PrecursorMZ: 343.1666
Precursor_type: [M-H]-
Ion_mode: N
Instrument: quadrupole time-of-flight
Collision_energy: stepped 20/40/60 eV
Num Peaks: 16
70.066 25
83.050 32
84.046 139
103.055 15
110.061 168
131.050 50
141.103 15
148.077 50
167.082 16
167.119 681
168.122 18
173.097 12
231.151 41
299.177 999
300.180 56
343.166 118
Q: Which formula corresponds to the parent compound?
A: C19H24N2O4
Q: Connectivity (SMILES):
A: O=C(CCc1ccccc1)N1CCCN(C(=O)C2(C(=O)O)CC2)CC1
